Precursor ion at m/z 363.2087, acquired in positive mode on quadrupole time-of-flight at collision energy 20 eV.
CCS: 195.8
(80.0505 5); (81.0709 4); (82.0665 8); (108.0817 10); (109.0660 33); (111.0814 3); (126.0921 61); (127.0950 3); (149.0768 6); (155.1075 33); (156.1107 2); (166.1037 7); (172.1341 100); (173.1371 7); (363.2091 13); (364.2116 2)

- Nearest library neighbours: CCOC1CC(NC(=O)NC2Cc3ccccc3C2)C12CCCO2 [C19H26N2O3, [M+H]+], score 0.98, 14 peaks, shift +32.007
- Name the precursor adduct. [M+H]+
- Possible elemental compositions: C20H27FN2O3 (+2.4 ppm), C15H27F5N2O2 (+5.9 ppm), C17H28F6O (-8.3 ppm); 42 CHNOPSFCl formulas within 10 ppm
- Best-fit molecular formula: C20H27FN2O3
- Structure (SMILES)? CCOC1CC(NC(=O)NC2CC(c3cccc(F)c3)C2)C12CCCO2
- Identify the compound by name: 3-{3-ethoxy-5-oxaspiro[3.4]octan-1-yl}-1-[(1r,3r)-3-(3-fluorophenyl)cyclobutyl]urea
